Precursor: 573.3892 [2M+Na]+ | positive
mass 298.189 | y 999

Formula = C16H25N3O
Instrument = Bruker timsTOF Pro 2
Collision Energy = 20 eV
Ccs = 253.3
